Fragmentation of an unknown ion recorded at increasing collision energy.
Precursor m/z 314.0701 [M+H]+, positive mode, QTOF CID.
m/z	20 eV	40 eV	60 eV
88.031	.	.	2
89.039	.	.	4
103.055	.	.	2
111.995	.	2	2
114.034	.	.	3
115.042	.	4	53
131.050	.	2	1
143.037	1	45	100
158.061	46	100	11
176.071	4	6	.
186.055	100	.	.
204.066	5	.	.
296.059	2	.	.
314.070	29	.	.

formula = C16H12ClN3O2
smiles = COc1nc(C(=O)Nc2cc(Cl)ccn2)cc2ccccc12
